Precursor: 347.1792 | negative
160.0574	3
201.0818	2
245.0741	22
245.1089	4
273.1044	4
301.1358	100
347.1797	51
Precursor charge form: [M-H]-. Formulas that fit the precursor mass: C19H25FN2O3 (+4.5 ppm), C18H33ClO2S (-7.2 ppm), C14H28N4O4S (+9.6 ppm); 42 CHNOPSFCl formulas within 10 ppm. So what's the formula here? C19H25FN2O3. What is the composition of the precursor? C19H24FN2O3-. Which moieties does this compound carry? ester; amide; tertiary amine; benzene ring; piperidine; aryl fluoride. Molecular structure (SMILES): CCOC(=O)c1ccc(F)c(C)c1NC(=O)C1CCN(C2CC2)CC1. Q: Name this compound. ethyl 2-(1-cyclopropylpiperidine-4-amido)-4-fluoro-3-methylbenzoate. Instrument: Bruker timsTOF Pro 2. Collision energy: 20/40/60 eV combined. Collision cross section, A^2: 186.2.
